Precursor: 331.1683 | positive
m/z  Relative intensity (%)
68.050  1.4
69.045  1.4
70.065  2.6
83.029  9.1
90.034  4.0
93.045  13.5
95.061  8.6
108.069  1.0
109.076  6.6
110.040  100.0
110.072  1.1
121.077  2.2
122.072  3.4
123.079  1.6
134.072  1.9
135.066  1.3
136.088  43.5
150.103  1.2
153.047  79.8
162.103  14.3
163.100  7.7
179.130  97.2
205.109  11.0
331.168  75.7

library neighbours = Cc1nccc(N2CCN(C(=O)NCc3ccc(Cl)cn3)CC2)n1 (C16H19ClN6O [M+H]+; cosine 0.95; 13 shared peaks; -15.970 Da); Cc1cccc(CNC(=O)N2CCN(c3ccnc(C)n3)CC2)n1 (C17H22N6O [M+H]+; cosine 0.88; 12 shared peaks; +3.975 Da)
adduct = [M+H]+
formula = C16H19FN6O
rdbe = 10
smiles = Cc1nccc(N2CCN(C(=O)NCc3ncccc3F)CC2)n1
instrument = Bruker timsTOF Pro 2
collision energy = stepped 20/40/60 eV
ccs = 182.1
